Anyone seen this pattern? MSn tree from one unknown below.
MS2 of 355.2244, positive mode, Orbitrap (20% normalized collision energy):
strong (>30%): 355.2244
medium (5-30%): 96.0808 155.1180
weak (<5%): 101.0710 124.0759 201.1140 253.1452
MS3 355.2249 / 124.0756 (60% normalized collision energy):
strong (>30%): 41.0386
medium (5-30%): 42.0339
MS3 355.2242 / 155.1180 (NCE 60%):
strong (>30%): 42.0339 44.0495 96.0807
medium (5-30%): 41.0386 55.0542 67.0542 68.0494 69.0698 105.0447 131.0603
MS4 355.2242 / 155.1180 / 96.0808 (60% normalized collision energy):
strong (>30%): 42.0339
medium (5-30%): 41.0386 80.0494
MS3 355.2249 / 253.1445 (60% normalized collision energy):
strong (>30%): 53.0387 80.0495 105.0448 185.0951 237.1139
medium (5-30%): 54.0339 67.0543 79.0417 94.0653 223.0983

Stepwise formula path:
C19H27N6O+, minus C12H17N5 gives C7H10NO+
C19H27N6O+, minus C11H12N4 gives C8H15N2O+, minus C2H5NO gives C6H10N+
C19H27N6O+, minus C4H10N2O gives C15H17N4+
{"adduct": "[M+H]+", "formula": "C19H26N6O", "smiles": "CCc1cc(NC2CCN(CC(=O)NC)CC2)nc(-c2ccncc2)n1"}
